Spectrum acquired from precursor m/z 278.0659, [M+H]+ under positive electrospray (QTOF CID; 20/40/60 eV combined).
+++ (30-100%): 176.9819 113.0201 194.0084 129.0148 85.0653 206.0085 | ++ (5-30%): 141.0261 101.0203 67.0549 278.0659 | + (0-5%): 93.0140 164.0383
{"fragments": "206.0085 C7H6F2NO2S+; 194.0084 C6H6F2NO2S+; 176.9819 C6H3F2O2S+; 164.0383 C5H10NO3S+; 113.0201 C6H3F2+; 93.0140 C6H2F+; 85.0653 C5H9O+; 67.0549 C5H7+", "formula": "C11H13F2NO3S", "groups": "sulfonamide, benzene ring, aryl fluoride", "smiles": "O=S(=O)(NCC1CCCO1)c1c(F)cccc1F"}
